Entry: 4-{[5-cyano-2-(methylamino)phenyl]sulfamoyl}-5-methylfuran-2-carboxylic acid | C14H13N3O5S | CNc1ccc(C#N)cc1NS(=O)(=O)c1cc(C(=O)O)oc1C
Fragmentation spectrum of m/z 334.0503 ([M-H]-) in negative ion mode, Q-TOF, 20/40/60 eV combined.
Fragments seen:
81.035 <31.8>
131.049 <18.9>
144.997 <98.5>
145.065 <14.7>
146.072 <27.7>
197.072 <50.2>
211.075 <13.5>
290.061 <100.0>
